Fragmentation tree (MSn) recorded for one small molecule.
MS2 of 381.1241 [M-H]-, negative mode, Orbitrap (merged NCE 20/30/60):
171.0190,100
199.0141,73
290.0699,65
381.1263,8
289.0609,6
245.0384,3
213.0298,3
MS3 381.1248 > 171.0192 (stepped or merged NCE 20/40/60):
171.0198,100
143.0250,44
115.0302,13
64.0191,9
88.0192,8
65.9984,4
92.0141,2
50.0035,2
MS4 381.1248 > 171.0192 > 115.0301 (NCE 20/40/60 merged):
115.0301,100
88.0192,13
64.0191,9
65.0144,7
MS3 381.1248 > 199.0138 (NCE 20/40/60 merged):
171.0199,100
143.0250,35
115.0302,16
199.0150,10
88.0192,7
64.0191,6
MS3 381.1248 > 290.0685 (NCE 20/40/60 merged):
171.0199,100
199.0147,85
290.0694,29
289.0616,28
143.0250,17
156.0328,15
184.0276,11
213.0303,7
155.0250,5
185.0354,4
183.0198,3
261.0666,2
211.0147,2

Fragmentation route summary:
C24H17N2O3- -(C15H14O)-> C9H3N2O2- -(C2O2)-> C7H3N2-
C24H17N2O3- -(C14H14)-> C10H3N2O3-
C24H17N2O3- -(C7H7)-> C17H10N2O3-
Candidate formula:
C24H18N2O3
Putative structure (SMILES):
c1(OCc2ccccc2)cc2[nH]cc(C#N)c(=O)c2cc1OCc1ccccc1
